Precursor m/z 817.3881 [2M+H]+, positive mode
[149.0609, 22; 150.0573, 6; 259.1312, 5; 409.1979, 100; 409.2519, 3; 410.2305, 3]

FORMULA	C21H24N6O3
FRAGMENTS	409.1979 C21H25N6O3+; 259.1312 C12H15N6O+; 149.0609 C9H9O2+
GROUPS	amide; methoxy; benzene ring; piperazine; pyrimidine
NAME	1-{5,7-dimethyl-[1,2,4]triazolo[1,5-a]pyrimidine-2-carbonyl}-4-(3-methoxy-4-methylbenzoyl)piperazine
SMILES	COc1cc(C(=O)N2CCN(C(=O)c3nc4nc(C)cc(C)n4n3)CC2)ccc1C
INSTRUMENT	Bruker timsTOF Pro 2
COLLISION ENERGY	20/40/60 eV combined
CCS	275.0
